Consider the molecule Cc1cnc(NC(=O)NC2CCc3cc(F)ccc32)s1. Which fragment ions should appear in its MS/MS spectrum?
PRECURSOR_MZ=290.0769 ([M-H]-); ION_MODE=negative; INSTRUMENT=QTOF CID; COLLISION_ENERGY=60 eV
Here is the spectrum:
79.029 : 4
97.994 : 100
113.017 : 52
